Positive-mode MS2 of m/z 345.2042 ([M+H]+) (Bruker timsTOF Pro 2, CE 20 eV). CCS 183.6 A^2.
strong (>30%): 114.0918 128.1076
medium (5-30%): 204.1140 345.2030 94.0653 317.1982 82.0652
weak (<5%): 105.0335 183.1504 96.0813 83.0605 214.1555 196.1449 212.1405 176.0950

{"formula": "C17H24N6O2", "smiles": "c1(-c2nnn(CC(=O)N(C)CC3CC(OC)CN3C)n2)ccccc1"}
